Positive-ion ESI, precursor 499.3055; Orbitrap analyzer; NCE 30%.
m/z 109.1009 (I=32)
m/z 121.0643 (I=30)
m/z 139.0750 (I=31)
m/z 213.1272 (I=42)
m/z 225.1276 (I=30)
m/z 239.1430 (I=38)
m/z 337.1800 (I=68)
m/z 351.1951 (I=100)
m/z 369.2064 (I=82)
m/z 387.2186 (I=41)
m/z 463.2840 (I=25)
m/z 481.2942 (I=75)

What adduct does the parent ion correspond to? [M+H-H2O]+. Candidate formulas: C26H49ClN4S2 (+0.1 ppm), C30H44O7 (+0.2 ppm), C26H41ClN8O (-0.8 ppm), C21H38F2N10O3 (-1.7 ppm), C27H45FO8 (-2.0 ppm); 80 CHNOPSFCl formulas within 5 ppm. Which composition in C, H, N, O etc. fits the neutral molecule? C30H44O7. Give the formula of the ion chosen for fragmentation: C30H43O6+. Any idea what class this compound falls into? Lipids and lipid-like molecules > Prenol lipids. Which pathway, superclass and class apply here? Terpenoids > Triterpenoids. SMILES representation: CC(CC(=O)CC(C)C1CC(=O)C2(C)C3=C(C(=O)CC12C)C1(C)CCC(O)C(C)(C)C1CC3O)C(=O)O. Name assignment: Ganoderic acid B. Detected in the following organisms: Ganoderma lucidum, Ganoderma sinense.
